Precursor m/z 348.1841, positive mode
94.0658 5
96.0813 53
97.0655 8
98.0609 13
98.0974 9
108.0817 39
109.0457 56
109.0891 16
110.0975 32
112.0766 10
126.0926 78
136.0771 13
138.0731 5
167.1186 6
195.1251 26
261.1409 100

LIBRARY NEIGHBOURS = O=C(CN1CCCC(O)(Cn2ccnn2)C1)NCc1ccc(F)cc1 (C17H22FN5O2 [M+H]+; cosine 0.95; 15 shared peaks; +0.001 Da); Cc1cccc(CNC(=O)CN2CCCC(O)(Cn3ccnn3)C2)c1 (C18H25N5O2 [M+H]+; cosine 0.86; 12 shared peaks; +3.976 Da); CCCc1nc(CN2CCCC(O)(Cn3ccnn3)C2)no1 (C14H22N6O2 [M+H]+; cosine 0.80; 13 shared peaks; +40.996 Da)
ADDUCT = [M+H]+
NEUTRAL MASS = 347.1758
FORMULA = C17H22FN5O2
FRAGMENTS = 261.1409 C15H18FN2O+; 126.0926 C7H12NO+; 110.0975 C7H12N+; 109.0457 C7H6F+; 96.0813 C6H10N+
SMILES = O=C(CN1CCCC(O)(Cn2ccnn2)C1)NCc1ccccc1F
INSTRUMENT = Bruker timsTOF Pro 2
COLLISION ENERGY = 40 eV
CCS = 183.9
